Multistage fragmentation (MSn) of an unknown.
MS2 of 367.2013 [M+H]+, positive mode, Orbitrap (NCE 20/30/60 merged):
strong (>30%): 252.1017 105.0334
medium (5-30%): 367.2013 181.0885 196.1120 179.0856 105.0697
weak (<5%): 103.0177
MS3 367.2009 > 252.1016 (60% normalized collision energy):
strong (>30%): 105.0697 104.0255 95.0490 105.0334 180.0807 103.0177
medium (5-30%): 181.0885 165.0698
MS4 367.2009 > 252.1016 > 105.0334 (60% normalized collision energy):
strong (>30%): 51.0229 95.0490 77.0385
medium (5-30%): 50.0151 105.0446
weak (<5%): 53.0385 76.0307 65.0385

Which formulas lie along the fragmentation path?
C22H27N2O3+ -(C6H13NO)-> C16H14NO2+ -(C9H9NO)-> C7H5O+
FORMULA: C22H26N2O3
NAME: 4-[3-(methoxymethyl)pyrrolidine-1-carbonyl]-N-[(3-methylphenyl)methyl]benzamide
SMILES: c1(C(=O)NCc2cccc(C)c2)ccc(C(=O)N2CCC(COC)C2)cc1
